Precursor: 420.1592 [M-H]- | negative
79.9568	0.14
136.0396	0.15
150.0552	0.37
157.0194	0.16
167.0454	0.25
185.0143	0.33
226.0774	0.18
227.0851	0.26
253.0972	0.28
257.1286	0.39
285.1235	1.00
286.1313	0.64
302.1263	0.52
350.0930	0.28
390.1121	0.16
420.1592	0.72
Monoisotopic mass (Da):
421.1671
Molecular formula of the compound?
C20H27N3O5S
Which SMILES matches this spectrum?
COc1ccc(OC)c(CNC(=O)c2[nH]c(C)c(S(=O)(=O)N3CCCC3)c2C)c1
Name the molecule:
N-[(2,5-DIMETHOXYPHENYL)METHYL]-3,5-DIMETHYL-4-(PYRROLIDINE-1-SULFONYL)-1H-PYRROLE-2-CARBOXAMIDE
Instrument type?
Orbitrap ID-X
CE:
45% (normalized)
